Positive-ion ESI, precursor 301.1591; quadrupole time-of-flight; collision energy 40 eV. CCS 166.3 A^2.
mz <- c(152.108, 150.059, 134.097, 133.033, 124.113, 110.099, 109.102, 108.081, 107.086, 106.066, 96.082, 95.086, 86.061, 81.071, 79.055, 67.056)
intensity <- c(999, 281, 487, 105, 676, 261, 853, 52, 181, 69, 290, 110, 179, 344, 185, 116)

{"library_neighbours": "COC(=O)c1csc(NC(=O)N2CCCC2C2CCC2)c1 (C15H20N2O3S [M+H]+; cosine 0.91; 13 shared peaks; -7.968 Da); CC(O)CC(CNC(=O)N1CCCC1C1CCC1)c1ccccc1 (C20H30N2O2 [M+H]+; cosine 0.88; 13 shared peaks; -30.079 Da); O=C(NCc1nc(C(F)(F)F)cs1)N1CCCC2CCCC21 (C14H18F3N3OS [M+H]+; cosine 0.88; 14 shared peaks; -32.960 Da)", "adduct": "[M+H]+", "formula": "C14H24N2O3S", "precursor_ion": "C14H25N2O3S+", "groups": "sulfone; urea; pyrrolidine", "smiles": "O=C(NCC1CCCS1(=O)=O)N1CCCC1C1CCC1"}
